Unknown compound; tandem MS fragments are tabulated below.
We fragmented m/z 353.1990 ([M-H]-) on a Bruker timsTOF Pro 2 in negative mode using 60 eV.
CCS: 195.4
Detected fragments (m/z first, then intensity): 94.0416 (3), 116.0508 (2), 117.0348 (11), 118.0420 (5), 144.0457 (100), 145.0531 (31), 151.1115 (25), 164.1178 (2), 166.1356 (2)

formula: C20H26N4O2
smiles: COc1ccc2[nH]cc(CC(=O)Nc3cc(CCC(C)C)nn3C)c2c1
